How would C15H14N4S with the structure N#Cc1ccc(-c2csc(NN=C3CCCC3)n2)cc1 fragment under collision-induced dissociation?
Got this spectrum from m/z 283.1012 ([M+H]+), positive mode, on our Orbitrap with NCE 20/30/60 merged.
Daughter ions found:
strong (>30%): 82.0649 83.0727 84.0806 159.0137 200.0276
medium (5-30%): 67.0541 201.0354 283.1014
